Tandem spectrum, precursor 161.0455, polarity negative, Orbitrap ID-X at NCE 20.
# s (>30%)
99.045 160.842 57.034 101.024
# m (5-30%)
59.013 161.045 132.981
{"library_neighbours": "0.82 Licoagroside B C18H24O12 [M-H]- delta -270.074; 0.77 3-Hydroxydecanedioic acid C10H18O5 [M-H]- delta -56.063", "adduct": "[M-H]-", "formula": "C6H10O5", "precursor_ion": "C6H9O5-", "fragments": "101.024 C4H5O3-, 99.045 C5H7O2-, 59.013 C2H3O2-, 57.034 C3H5O-"}
